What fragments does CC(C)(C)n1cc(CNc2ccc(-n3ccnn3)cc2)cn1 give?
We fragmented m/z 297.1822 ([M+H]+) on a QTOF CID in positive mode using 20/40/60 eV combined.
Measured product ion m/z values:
81.045 14 C4H5N2+
104.050 5 C7H6N+
105.055 5
106.062 6
131.061 6
133.064 10
133.076 5 C8H9N2+
160.075 33 C8H8N4+
241.120 36 C12H13N6+
297.183 100 C16H21N6+
